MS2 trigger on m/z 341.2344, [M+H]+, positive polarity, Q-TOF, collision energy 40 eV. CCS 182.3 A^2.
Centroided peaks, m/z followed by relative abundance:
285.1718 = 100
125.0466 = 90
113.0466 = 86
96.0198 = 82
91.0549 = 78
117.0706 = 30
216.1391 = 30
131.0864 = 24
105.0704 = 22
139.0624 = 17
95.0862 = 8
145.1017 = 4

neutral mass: 340.2263
precursor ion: C20H29N4O+
neutral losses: C4H8 (butene) to 285.1718
formula: C20H28N4O
smiles: CC1(C)CCN(C(=O)c2ncn(C(C)(C)C)n2)CC1c1ccccc1
